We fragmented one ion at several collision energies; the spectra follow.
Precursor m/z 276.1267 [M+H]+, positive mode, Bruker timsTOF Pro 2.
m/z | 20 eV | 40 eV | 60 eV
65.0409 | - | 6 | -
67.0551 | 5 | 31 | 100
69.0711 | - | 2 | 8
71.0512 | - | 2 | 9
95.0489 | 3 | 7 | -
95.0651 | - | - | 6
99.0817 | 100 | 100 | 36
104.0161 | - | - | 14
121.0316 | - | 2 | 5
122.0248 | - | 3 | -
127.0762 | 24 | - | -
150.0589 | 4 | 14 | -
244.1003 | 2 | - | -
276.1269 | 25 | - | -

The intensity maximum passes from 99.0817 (C6H11O+) at low energy to 67.0551 (C5H7+) at high energy.
FRAGMENTS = 150.0589 C5H12NO2S+, 127.0762 C7H11O2+, 104.0161 C3H6NOS+, 99.0817 C6H11O+, 67.0551 C5H7+
FORMULA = C12H21NO4S
SMILES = COCC1(C(=O)N2CCCS(=O)(=O)CC2)CCC1
